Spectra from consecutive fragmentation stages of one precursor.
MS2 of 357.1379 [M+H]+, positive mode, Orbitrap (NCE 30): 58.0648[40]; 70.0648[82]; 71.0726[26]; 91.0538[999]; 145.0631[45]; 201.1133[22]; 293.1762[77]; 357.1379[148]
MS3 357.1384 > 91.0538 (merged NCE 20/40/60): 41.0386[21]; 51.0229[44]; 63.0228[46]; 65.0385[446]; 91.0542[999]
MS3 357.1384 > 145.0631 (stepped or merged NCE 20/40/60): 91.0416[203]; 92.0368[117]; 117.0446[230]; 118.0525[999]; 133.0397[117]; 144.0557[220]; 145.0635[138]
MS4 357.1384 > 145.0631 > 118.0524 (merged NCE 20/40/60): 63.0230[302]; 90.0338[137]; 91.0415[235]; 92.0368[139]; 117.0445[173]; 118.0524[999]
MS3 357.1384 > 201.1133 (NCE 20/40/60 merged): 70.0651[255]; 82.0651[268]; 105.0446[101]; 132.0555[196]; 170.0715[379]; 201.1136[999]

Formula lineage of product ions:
C18H21N4O2S+ -(C11H14N4O2S)-> C7H7+
C18H21N4O2S+ -(C10H14NO2S)-> C8H7N3+ -(CHN)-> C7H6N2+
C18H21N4O2S+ -(C7H8O2S)-> C11H13N4+
1. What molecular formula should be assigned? C18H20N4O2S
2. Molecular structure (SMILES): CN(C1CCN(c2ccc(C#N)nc2)C1)S(=O)(=O)Cc1ccccc1
